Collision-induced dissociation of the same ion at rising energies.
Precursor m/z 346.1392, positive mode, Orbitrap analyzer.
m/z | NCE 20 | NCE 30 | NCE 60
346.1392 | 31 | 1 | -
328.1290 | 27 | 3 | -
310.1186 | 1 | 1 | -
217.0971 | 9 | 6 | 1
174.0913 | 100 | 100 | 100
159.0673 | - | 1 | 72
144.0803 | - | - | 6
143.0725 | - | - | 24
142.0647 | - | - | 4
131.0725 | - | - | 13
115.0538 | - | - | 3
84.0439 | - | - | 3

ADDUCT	[M+H]+
FRAGMENTS	328.1290 C17H18N3O4+, 174.0913 C11H12NO+, 159.0673 C10H9NO+, 143.0725 C10H9N+, 131.0725 C9H9N+
FORMULA	C17H19N3O5
SMILES	c12cc(OC)ccc1[nH]cc2CCN1C(=O)NC(CCC(=O)O)C1=O
